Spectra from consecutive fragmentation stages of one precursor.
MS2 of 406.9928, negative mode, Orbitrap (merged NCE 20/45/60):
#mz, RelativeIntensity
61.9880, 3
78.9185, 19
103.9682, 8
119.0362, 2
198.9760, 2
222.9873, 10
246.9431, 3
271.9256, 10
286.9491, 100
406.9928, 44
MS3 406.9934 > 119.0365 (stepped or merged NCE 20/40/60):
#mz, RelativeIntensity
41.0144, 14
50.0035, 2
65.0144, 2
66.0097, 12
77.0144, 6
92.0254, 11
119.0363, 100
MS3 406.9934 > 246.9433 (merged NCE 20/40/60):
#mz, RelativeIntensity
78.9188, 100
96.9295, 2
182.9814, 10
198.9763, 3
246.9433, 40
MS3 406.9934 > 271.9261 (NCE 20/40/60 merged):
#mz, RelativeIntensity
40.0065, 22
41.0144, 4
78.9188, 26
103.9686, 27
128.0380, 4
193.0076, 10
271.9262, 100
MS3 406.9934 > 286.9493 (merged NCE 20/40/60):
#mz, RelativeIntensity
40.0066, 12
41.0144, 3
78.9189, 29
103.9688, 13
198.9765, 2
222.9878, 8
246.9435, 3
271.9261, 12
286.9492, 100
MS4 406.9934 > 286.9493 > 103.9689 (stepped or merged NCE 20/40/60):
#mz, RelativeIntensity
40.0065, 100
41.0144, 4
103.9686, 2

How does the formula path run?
C14H12BrN6O2S- -(C6H4N6)-> C8H8BrO2S-
How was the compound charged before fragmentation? [M-H]-. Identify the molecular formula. C14H13BrN6O2S. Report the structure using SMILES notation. CCc1cc(S(=O)(=O)Nc2ncnn2-c2ncccn2)ccc1Br.
